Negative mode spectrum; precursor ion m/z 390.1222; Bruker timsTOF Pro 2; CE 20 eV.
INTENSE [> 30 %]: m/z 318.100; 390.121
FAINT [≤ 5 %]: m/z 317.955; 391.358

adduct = [M-H]-
neutral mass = 391.1299
formula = C19H22ClN3O4
fragments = 318.100 C16H17ClN3O2-
smiles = Cc1c(C(=O)N(CCC(=O)O)C2CCOCC2)cnn1-c1ccccc1Cl
